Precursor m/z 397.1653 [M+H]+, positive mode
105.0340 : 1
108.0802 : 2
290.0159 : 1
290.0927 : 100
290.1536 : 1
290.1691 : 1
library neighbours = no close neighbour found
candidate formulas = C24H20N4O2 (-1.5 ppm), C21H26F2O3S (+2.4 ppm), C15H28F4O5S (-3.4 ppm); 60 CHNOPSFCl formulas within 5 ppm
formula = C24H20N4O2
smiles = Cc1ccccc1NC(=O)c1cnn(-c2ccccc2)c1NC(=O)c1ccccc1
instrument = Orbitrap ID-X
collision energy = 15% (normalized)
